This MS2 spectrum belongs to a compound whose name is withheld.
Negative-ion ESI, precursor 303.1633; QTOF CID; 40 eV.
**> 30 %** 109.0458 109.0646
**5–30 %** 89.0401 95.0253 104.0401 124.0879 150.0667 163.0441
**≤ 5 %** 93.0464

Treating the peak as [M-H]- leaves a neutral of 303.1633 + 1.0073 = 304.1706 Da.
Formula: C16H21FN4O, +2.1 ppm, RDBE 8 (one of 17 candidates at 10 ppm).
Can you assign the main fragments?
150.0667 C7H8N3O-, loss of C9H12FN
124.0879 C6H10N3-, loss of C10H10FNO
109.0458 C7H6F-, loss of C9H14N4O
89.0401 C7H5-, loss of C9H15FN4O
Likely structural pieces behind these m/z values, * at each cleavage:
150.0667 *C(=O)Nc1cn(C)nc1CC
124.0879 *Nc1cn(C)nc1CC
109.0458 *c1ccc(C)c(F)c1
89.0401 *c1ccc(C)c(*)c1
Note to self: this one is CCc1nn(C)cc1NC(=O)NC(C)c1ccc(C)c(F)c1, C16H21FN4O.
